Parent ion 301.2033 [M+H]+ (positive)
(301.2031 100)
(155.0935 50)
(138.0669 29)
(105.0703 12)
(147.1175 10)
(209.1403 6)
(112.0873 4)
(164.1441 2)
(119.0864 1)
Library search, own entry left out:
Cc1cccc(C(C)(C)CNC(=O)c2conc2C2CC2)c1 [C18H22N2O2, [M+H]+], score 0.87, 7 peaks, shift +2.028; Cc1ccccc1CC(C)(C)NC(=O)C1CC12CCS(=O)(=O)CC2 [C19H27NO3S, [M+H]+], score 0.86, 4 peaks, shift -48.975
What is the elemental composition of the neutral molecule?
C17H24N4O
Peak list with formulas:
209.1403 C10H17N4O+; 155.0935 C6H11N4O+; 147.1175 C11H15+; 138.0669 C6H8N3O+; 112.0873 C5H10N3+
Structure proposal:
Cc1ccccc1C(C)(C)CNC(=O)Nc1cc(C)n(C)n1
MS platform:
Bruker timsTOF Pro 2
Energy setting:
20 eV
Collision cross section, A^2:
174.1
